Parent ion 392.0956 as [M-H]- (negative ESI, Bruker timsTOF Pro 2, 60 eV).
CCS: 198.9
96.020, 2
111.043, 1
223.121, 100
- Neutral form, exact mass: 393.1026
- Neutral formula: C17H20ClN5O2S
- Ion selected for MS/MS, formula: C17H19ClN5O2S-
- What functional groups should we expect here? tertiary amine, urea, benzene ring, piperidine, morpholine, aryl chloride
- Translate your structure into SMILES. CN1CCOC2CCN(C(=O)Nc3nnc(-c4cccc(Cl)c4)s3)CC21
